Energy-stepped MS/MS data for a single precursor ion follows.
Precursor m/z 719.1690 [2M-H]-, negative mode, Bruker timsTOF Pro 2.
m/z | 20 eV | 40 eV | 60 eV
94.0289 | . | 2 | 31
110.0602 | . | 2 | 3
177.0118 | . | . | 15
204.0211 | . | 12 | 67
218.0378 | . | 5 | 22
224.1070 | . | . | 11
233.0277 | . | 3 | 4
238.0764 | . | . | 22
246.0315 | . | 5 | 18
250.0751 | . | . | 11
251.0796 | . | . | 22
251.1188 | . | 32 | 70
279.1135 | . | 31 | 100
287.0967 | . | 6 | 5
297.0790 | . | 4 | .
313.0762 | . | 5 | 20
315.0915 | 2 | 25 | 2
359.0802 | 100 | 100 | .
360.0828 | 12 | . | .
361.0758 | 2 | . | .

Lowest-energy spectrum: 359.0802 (C18H16ClN2O4-) on top. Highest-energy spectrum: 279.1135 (C17H15N2O2-) on top.
For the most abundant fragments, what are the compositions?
359.0802 C18H16ClN2O4-; 315.0915 C17H16ClN2O2-; 279.1135 C17H15N2O2-; 251.1188 C16H15N2O-; 218.0378 C12H9ClNO-; 177.0118 C10H6ClO-; 94.0289 C5H4NO-
Which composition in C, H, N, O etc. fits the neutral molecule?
C18H17ClN2O4
Annotated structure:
CC(C(=O)O)N(C(=O)c1ccc(Oc2ccncc2)c(Cl)c1)C1CC1
